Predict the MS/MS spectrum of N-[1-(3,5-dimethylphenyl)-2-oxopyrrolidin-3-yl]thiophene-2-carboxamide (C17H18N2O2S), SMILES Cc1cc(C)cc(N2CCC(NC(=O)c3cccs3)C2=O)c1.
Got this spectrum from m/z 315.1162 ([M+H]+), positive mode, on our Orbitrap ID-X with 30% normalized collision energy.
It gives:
**High (30-100%)** 110.990, 188.107
**Mid (5-30%)** 146.060, 297.106
**Low (0-5%)** 134.096, 160.112, 269.111, 315.117
